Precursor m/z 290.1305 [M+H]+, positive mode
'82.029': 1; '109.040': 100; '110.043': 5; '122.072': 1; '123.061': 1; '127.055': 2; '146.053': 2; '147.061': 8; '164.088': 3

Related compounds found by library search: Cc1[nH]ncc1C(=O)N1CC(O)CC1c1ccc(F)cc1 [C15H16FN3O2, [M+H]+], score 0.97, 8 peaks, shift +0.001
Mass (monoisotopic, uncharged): 289.1227
Formulas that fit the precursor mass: C15H16FN3O2 (+2.0 ppm), C14H21ClFNO2 (-4.4 ppm), C18H15N3O (+5.9 ppm), C10H22F2NO4P (-7.7 ppm), C12H20FN3O2S (-9.7 ppm); 25 CHNOPSFCl formulas within 10 ppm
Write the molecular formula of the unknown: C15H16FN3O2
Annotated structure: Cc1[nH]ncc1C(=O)N1CC(O)CC1c1cccc(F)c1
MS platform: Bruker timsTOF Pro 2
Which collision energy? 40 eV
Collision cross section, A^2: 165.9
